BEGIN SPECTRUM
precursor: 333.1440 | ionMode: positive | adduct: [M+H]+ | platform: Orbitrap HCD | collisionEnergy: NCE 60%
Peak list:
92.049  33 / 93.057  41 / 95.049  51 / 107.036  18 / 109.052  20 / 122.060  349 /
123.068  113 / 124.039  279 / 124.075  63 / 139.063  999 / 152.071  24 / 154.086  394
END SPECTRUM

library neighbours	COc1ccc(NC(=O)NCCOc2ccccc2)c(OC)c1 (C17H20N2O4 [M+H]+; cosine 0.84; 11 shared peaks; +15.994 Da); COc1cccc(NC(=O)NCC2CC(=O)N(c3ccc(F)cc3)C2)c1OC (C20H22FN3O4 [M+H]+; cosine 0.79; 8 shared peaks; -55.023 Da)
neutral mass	332.1372
candidate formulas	C17H20N2O5 (-1.5 ppm), C18H21FN2OS (+2.6 ppm), C14H21FN2O6 (-4.9 ppm); 28 CHNOPSFCl formulas within 5 ppm
formula	C17H20N2O5
fragments	154.086 C8H12NO2+, 139.063 C7H9NO2+, 122.060 C7H8NO+
class	Benzenoids / Benzene and substituted derivatives
smiles	COc1ccc(NC(=O)Nc2ccc(OC)cc2OC)c(OC)c1
name	1,3-bis(2,4-dimethoxyphenyl)urea
